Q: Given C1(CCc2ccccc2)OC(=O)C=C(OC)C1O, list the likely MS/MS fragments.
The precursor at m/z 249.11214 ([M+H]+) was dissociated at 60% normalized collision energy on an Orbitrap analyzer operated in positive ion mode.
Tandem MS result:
55.01769 13
65.03841 6
79.05402 7
83.01253 13
85.02818 6
91.05403 100
95.04900 6
103.05408 6
105.06975 22
115.05418 30
117.06984 22
128.06201 27
129.06992 13
152.06220 39
153.07007 28
169.06523 7
